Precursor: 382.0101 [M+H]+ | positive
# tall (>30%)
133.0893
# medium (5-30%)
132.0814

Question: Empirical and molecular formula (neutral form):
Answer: C16H16BrNO3S
Question: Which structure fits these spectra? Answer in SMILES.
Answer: COc1ccc(Br)cc1S(=O)(=O)N1CCCc2ccccc21
Question: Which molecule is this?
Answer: 1-(5-bromo-2-methoxybenzenesulfonyl)-1,2,3,4-tetrahydroquinoline
Question: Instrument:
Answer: Bruker timsTOF Pro 2
Question: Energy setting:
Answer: 40 eV
Question: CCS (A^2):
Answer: 170.4
